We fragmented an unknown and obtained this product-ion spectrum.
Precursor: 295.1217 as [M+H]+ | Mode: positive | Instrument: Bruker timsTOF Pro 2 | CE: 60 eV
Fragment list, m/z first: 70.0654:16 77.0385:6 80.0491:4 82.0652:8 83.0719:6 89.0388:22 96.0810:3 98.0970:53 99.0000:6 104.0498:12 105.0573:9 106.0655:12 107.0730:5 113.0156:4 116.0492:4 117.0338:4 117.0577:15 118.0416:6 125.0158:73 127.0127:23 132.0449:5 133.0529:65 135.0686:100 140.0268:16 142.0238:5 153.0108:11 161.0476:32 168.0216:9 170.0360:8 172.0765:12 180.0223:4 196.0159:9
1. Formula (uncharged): C15H19ClN2O2
2. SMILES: CC1NCCCC1C(=O)Nc1cc(Cl)cc2c1OCC2
